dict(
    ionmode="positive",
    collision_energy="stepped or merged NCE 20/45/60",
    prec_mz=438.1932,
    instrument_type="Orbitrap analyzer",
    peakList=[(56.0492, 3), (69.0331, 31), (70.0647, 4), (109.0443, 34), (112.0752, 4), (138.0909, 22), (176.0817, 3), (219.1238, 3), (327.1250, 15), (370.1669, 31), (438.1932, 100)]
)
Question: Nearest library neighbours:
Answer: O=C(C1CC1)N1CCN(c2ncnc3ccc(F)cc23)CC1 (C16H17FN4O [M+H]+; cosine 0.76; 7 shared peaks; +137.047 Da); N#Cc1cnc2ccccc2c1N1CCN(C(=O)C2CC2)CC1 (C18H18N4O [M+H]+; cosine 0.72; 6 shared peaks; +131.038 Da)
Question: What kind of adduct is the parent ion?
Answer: [M+H]+
Question: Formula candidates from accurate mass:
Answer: C23H24FN5O3 (-0.9 ppm), C13H30F3N7O2S2 (+1.1 ppm), C14H26F2N9O3P (-1.2 ppm), C12H29F2N7O6S (-2.0 ppm), C18H33ClF4NO2P (-3.3 ppm); 74 CHNOPSFCl formulas within 5 ppm
Question: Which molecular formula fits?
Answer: C23H24FN5O3
Question: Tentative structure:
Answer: Cn1c(=O)n(Cc2ccccc2F)c(=O)c2c(N3CCN(C(=O)C4CC4)CC3)ccnc21
